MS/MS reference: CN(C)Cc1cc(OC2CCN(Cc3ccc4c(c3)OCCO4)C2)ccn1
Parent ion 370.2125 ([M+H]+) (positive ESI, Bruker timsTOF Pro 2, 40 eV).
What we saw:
<mass>121.065 123.045 149.060 153.103 189.091 218.118</mass>
<rel_int>3 3 100 3 10 5</rel_int>
<ion>"C8H9O+" "C7H7O2+" "C9H9O2+" "C8H13N2O+" "C12H13O2+" "C13H16NO2+"</ion>
CCS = 190.8
